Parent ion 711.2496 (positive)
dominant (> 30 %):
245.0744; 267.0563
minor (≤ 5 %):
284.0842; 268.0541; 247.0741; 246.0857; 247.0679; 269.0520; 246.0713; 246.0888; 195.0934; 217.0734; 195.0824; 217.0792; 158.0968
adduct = [2M+Na]+
formula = C17H20N4O2S
name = 3-cyclopropyl-1-(2-{[1-(2,4-dimethylphenyl)-1H-imidazol-2-yl]sulfanyl}acetyl)urea
smiles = Cc1ccc(-n2ccnc2SCC(=O)NC(=O)NC2CC2)c(C)c1
instrument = Bruker timsTOF Pro 2
collision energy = 60 eV
ccs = 289.1
